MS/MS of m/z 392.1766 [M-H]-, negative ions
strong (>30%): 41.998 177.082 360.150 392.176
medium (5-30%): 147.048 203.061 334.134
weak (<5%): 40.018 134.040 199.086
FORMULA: C23H24FN3O2
FRAGMENTS: 360.150 C22H19FN3O-; 177.082 C10H10FN2-; 41.998 CNO-
RDBE: 13
SMILES: COCCn1cc(CC(=O)NCCc2c[nH]c3ccc(F)cc23)c2ccccc21
INSTRUMENT: Orbitrap ID-X, MSn scans merged into one pseudo-MS2
COLLISION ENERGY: merged NCE 20/30/40/60
